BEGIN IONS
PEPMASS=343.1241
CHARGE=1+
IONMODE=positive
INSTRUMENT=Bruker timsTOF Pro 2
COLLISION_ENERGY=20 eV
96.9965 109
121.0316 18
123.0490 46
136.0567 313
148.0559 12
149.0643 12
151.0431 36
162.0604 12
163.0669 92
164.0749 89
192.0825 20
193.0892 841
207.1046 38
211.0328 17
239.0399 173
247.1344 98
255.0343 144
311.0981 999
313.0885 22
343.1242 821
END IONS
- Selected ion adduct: [M+H]+
- Molecular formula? C14H19FN4O3S
- Structure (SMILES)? CCC(CS(=O)(=O)Nc1nnn(-c2ccc(F)cc2)c1C)OC
